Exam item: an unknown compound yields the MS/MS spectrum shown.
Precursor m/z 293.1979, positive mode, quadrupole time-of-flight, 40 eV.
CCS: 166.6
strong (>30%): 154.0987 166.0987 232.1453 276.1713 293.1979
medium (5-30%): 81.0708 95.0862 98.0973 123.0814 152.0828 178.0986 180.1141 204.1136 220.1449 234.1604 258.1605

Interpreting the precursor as [M+H]+ gives M = 293.1979 - 1.0073, i.e. 292.1906 Da.
For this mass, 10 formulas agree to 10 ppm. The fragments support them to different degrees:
C12H25FN4O3 -1.5 ppm, 65%
C15H24N4O2 +2.4 ppm, 86%
C10H25ClN8 +5.3 ppm, 74%
For C15H24N4O2, m/z 154.0987 corresponds to C7H12N3O+; C10H25ClN8 offers no such fragment.
Fragment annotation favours C15H24N4O2, with a +2.4 ppm error and RDBE of 6.
Reading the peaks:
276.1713 C15H22N3O2+, loss of ammonia (H3N)
234.1604 C13H20N3O+, loss of C2H5NO
232.1453 C13H18N3O+, loss of C2H7NO
180.1141 C9H14N3O+, loss of C6H11NO
178.0986 C9H12N3O+, loss of C6H13NO
166.0987 C8H12N3O+, loss of C7H13NO
154.0987 C7H12N3O+, loss of C8H13NO
Bond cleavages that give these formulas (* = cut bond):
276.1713 *C(=O)CC1CCCN(c2nc(C)nc(OC)c2C)CC1
234.1604 *C1CCCN(c2nc(C)nc(OC)c2C)CC1
232.1453 *C1CCCN(c2nc(C)nc(OC)c2C)CC1
154.0987 *N(*)c1nc(C)nc(OC)c1C
Identity: 2-[1-(6-methoxy-2,5-dimethylpyrimidin-4-yl)azepan-4-yl]acetamide, C15H24N4O2, structure Cc1nc(OC)c(C)c(N2CCCC(CC(N)=O)CC2)n1.
